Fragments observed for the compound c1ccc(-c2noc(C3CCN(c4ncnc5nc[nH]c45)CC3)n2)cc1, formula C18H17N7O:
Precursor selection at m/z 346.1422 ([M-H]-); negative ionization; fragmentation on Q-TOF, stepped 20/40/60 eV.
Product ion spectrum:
Peak         MZ           RA           ion
===================================================
1            107.037      3
2            117.021      5            C5HN4-
3            117.046      14           C7H5N2-
4            119.037      3            C5H3N4-
5            133.039      7            C7H5N2O-
6            134.047      21           C5H4N5-
7            146.047      16           C6H4N5-
8            160.063      11           C7H6N5-
9            172.063      3            C8H6N5-
10           186.079      9            C9H8N5-
11           198.079      4
12           200.094      6            C10H10N5-
13           214.074      7
14           227.105      5
15           228.089      3
16           346.143      100          C18H16N7O-
CCS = 193.0
